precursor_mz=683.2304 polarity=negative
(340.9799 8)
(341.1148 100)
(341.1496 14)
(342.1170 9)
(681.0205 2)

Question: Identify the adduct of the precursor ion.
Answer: [2M-H]-
Question: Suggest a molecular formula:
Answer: C16H17F3N2O3
Question: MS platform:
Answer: Bruker timsTOF Pro 2
Question: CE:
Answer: stepped 20/40/60 eV
Question: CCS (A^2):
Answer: 245.9
